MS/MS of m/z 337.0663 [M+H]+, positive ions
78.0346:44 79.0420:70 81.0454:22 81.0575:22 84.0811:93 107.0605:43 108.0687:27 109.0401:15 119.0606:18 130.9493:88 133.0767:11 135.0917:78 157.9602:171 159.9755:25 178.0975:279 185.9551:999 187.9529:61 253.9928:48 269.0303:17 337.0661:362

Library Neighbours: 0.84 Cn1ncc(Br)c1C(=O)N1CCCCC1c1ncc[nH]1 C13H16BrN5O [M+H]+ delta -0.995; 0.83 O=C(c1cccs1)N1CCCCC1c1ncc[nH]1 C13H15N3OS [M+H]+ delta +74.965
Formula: C14H17BrN4O
Smiles: Cn1cc(Br)cc1C(=O)N1CCCCC1c1ncc[nH]1
Instrument: Bruker timsTOF Pro 2
Collision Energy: stepped 20/40/60 eV
Ccs: 171.7
